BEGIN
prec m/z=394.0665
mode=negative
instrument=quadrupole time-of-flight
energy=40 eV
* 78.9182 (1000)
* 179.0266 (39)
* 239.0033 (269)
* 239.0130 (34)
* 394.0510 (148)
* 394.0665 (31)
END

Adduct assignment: [M-H]-. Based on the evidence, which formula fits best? C18H22BrNO4. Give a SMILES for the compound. O=C(O)C1CCN(C(=O)C2(c3cccc(Br)c3)CCOCC2)CC1.
